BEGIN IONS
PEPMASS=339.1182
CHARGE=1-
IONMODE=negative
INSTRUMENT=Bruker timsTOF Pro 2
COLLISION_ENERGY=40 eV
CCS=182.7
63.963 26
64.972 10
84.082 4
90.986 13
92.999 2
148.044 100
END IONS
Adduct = [M-H]-
Neutral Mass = 340.1257
Precursor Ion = C16H20FN2O3S-
Fragments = 148.044 C5H10NO2S-; 90.986 C2H3O2S-; 84.082 C5H10N-; 64.972 HO2S-; 63.963 O2S-
Formula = C16H21FN2O3S
Rdbe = 7
Groups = sulfone, urea, benzene ring, aryl fluoride
Smiles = O=C(NCc1ccc(C2CC2)cc1F)N1CCCS(=O)(=O)CC1
